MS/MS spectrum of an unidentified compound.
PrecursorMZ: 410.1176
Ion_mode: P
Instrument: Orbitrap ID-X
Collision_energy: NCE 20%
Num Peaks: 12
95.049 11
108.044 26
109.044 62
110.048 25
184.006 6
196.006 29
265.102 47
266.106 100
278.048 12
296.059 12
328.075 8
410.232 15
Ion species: [M+H]+
Best-fit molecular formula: C21H19N3O4S
Suggested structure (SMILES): Cc1ccc(-c2noc(-c3cccc(S(=O)(=O)NCc4ccc(C)o4)c3)n2)cc1
Name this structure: N-[(5-METHYLFURAN-2-YL)METHYL]-3-[3-(4-METHYLPHENYL)-1,2,4-OXADIAZOL-5-YL]BENZENE-1-SULFONAMIDE
